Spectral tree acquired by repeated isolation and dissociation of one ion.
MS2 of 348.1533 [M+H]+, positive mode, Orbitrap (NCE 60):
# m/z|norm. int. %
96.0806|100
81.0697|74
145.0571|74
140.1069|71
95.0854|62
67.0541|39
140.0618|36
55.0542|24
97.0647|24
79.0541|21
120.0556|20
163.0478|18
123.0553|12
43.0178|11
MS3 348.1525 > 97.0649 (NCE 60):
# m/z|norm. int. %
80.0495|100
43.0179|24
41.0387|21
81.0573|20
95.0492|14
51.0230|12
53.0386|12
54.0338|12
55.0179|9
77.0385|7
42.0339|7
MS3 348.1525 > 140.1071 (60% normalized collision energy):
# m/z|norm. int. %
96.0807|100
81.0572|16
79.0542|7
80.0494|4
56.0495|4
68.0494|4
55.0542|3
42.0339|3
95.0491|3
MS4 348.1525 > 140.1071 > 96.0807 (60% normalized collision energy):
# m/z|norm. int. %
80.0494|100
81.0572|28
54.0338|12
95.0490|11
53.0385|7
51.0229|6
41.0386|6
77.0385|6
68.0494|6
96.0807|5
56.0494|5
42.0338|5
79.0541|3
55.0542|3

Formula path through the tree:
C15H21F3N3O3+ -(C9H12F3N3O2)-> C6H9O+
C15H21F3N3O3+ -(C7H7F3N2O2)-> C8H14NO+ -(C2H4O)-> C6H10N+
{"formula": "C15H20F3N3O3", "smiles": "Cn1cc(CC(=O)N2CCCC(CCC(=O)O)C2)c(C(F)(F)F)n1"}
